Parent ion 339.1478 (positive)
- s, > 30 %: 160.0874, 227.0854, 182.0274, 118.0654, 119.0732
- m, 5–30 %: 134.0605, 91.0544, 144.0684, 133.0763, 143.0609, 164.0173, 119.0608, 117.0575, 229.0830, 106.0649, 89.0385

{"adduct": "[M+H]+", "formula": "C15H22N4O3S", "fragments": "227.0854 C10H15N2O2S+, 182.0274 C8H8NO2S+, 164.0173 C8H6NOS+, 160.0874 C9H10N3+, 119.0732 C8H9N+, 118.0654 C8H8N+, 117.0575 C8H7N+, 91.0544 C7H7+", "smiles": "n1oc(CCC)nc1CNc1ccc(C)c(S(=O)(=O)N(C)C)c1", "name": "N,N,2-trimethyl-5-{[(5-propyl-1,2,4-oxadiazol-3-yl)methyl]amino}benzene-1-sulfonamide", "instrument": "Bruker timsTOF Pro 2", "collision_energy": "40 eV", "ccs": "173.0"}
